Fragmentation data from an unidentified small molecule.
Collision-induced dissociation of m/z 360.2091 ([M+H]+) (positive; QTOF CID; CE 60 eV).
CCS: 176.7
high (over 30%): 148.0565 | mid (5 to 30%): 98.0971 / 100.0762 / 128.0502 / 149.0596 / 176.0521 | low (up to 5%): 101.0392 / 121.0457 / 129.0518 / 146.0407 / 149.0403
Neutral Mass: 359.2009
Precursor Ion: C20H27FN3O2+
Fragments: 176.0521 C10H7FNO+, 148.0565 C9H7FN+, 100.0762 C5H10NO+
Diagnostic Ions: 100.0762 = methylene-morpholinium
Formula: C20H26FN3O2
Rdbe: 9
Groups: amide, tertiary amine, benzene ring, indole, piperidine, morpholine, aryl fluoride
Smiles: O=C(Cc1c[nH]c2cc(F)ccc12)N1CCCC(CN2CCOCC2)C1
